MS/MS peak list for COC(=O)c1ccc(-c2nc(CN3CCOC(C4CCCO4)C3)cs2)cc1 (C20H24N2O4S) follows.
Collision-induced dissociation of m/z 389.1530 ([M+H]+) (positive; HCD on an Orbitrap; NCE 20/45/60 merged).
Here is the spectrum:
44.9794 163
70.9949 860
71.0490 40 C4H7O+
97.0646 63 C6H9O+
98.0600 43 C5H8NO+
162.0550 162
232.0427 999 C12H10NO2S+
389.1524 538 C20H25N2O4S+
